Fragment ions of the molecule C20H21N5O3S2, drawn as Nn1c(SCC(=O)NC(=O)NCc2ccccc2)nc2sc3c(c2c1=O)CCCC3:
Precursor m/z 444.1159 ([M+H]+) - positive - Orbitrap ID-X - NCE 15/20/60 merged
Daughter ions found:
<91.054, 11> [C7H7+] / <192.047, 11> / <196.042, 10> / <210.058, 4> / <219.988, 3> [C10H6NOS2+] / <220.012, 4> [C10H8N2S2+] / <222.004, 17> [C10H8NOS2+] / <237.015, 7> [C10H9N2OS2+] / <239.030, 32> [C10H11N2OS2+] / <266.041, 4> [C11H12N3OS2+] / <294.037, 100> [C12H12N3O2S2+] / <337.042, 6> [C13H13N4O3S2+]
